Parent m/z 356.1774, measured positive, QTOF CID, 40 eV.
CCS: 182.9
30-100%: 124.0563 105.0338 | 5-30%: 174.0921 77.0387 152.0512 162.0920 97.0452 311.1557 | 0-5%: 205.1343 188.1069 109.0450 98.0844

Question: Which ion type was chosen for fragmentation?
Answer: [M+H]+
Question: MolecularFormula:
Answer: C20H22FN3O2
Question: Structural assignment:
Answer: NC(=O)C(c1ccc(F)cc1)N1CCCN(C(=O)c2ccccc2)CC1
